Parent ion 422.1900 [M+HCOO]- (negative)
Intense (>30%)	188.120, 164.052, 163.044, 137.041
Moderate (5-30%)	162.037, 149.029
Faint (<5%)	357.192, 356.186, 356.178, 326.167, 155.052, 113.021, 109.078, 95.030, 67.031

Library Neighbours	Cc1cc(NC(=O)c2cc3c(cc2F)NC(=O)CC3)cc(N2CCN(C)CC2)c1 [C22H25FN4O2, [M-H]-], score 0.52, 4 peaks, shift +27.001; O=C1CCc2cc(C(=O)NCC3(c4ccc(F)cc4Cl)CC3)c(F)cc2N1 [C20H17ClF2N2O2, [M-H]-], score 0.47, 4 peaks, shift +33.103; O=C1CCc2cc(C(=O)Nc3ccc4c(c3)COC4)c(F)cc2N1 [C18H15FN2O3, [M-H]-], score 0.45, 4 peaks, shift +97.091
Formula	C20H25F2N3O2
Precursor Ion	C21H26F2N3O4-
Fragments	188.120 C11H14N3-; 164.052 C9H7FNO-; 163.044 C9H6FNO-; 149.029 C8H4FNO-
Smiles	CC(NC(=O)C1CCCOC1c1ccnn1C(C)C)c1ccc(F)cc1F
Instrument	Bruker timsTOF Pro 2
Collision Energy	40 eV
Ccs	192.3
